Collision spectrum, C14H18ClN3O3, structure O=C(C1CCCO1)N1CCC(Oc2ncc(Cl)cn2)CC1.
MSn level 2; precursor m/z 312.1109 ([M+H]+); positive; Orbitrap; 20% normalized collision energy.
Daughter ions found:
- strong, > 30 %: 84.081 182.118
- medium, 5–30 %: 131.001 312.111
- weak, ≤ 5 %: 128.071 180.102
